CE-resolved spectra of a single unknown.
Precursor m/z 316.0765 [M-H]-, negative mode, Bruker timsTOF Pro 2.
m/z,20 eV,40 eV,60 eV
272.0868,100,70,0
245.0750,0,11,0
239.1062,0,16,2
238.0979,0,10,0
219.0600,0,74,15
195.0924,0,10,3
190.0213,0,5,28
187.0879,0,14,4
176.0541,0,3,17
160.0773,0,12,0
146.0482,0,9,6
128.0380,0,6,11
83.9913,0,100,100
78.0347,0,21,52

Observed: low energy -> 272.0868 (C14H14N3OS-) base peak; high energy -> 83.9913 (C3H2NS-) base peak.
1. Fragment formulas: 272.0868 C14H14N3OS-; 187.0879 C11H11N2O-; 83.9913 C3H2NS-; 78.0347 C5H4N-
2. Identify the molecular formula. C15H15N3O3S
3. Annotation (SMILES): O=C(O)c1cccc(C(=O)NC2(c3nccs3)CCCC2)n1
